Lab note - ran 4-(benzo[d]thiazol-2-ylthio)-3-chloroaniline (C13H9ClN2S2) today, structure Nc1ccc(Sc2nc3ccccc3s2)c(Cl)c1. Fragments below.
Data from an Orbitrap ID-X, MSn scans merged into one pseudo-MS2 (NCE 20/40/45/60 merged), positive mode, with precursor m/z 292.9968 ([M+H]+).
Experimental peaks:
{"mz": [292.9977, 257.0204, 239.9939, 166.9860, 165.9781, 157.9826, 127.0183, 123.0137, 122.0059, 108.0028, 100.0074, 92.0495, 91.0416, 65.0386], "h": [24, 7, 3, 3, 14, 7, 100, 4, 4, 4, 13, 18, 2, 45]}
